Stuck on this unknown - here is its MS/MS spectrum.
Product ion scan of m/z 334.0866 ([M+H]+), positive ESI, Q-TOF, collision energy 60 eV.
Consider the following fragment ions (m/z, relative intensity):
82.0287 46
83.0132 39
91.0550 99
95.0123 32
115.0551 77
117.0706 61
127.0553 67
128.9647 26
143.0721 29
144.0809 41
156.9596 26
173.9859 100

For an [M+H]+ ion, the uncharged species has mass 334.0866 - 1.0073 = 333.0793 Da.
Mass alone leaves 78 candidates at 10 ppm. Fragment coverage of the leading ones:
C15H13ClFN5O +0.2 ppm, 81%
C12H16FN3O5S -0.4 ppm, 84%
C14H13FN5O2P +0.7 ppm, 82%
C13H20NO5PS -2.0 ppm, 84%
C15H15N3O4S +3.0 ppm, 84%
Rather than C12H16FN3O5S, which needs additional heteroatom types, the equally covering C15H15N3O4S is selected (+3.0 ppm, RDBE 10).
My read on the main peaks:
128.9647 C4HO3S+, loss of C11H15N3O
117.0706 C9H9+, loss of C6H7N3O4S
91.0550 C7H7+, loss of C8H9N3O4S; benzyl/tropylium
82.0287 C4H4NO+, loss of C11H12N2O3S
These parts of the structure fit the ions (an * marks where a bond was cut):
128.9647 *c1coc(S(*)(=O)=O)c1
117.0706 *CCCc1ccccc1
91.0550 *Cc1ccccc1
Compound: c1ccccc1CCCc1noc(-c2coc(S(N)(=O)=O)c2)n1; Formula: C15H15N3O4S
